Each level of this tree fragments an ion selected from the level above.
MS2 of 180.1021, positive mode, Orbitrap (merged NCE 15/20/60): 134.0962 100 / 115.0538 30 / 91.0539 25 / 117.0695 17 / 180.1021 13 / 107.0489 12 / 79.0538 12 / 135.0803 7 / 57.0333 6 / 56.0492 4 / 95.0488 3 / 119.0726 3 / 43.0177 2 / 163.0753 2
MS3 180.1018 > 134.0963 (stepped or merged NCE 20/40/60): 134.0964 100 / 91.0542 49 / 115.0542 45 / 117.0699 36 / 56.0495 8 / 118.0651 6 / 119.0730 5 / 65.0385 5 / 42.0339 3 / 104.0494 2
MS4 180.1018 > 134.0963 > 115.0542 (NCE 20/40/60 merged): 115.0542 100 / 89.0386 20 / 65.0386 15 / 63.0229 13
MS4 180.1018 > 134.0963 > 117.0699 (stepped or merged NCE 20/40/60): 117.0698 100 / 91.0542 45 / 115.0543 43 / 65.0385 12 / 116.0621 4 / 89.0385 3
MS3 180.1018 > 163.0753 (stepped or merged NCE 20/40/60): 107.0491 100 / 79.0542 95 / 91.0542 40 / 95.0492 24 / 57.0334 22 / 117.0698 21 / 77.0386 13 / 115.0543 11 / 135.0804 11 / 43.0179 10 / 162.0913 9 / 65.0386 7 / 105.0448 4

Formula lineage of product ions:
C10H14NO2+ -(CH2O2)-> C9H12N+ -(H5N)-> C9H7+
C10H14NO2+ -(CH2O2)-> C9H12N+ -(H3N)-> C9H9+
C10H14NO2+ -(H3N)-> C10H11O2+
Note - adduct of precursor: [M+H]+
Empirical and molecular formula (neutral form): C10H13NO2
Annotated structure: CC(c1ccccc1)C(N)C(=O)O
